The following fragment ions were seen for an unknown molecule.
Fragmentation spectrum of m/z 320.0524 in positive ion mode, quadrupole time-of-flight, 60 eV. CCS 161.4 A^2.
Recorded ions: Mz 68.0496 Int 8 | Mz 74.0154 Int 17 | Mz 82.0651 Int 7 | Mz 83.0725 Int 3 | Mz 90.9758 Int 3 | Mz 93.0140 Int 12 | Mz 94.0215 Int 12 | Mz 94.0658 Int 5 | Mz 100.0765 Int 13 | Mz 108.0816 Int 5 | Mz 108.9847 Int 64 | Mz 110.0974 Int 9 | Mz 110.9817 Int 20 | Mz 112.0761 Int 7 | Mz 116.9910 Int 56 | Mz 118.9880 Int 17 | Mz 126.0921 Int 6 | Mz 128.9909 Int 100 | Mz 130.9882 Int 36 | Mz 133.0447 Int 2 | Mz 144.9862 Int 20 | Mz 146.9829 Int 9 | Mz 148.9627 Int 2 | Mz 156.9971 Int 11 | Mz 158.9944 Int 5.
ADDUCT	[M+H]+
FORMULA	C13H15ClFNO3S
SMILES	C=CCOC1CCN(S(=O)(=O)c2c(F)cccc2Cl)C1
